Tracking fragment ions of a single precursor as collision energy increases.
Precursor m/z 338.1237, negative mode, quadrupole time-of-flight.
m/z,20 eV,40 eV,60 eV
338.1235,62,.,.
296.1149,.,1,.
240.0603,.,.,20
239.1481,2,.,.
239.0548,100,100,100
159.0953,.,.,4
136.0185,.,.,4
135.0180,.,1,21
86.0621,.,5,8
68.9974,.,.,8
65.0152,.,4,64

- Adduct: [M-H]-
- What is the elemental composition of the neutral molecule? C15H16F3N5O
- Please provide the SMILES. n1cccc(-c2nc(NCCC(=O)N(C)C)cc(C(F)(F)F)n2)c1
- Name: N,N-dimethyl-3-{[2-(pyridin-3-yl)-6-(trifluoromethyl)pyrimidin-4-yl]amino}propanamide
